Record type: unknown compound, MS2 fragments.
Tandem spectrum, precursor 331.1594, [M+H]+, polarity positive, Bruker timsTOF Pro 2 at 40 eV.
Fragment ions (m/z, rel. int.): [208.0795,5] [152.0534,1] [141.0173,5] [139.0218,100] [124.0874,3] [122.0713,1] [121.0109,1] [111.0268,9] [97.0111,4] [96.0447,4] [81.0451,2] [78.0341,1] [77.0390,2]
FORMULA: C17H22N4OS
GROUPS: amide; tertiary amine; pyrrolidine; thiophene; pyrimidine
SMILES: CCc1ccsc1C(=O)N1CCC(N(C)Cc2ncccn2)C1
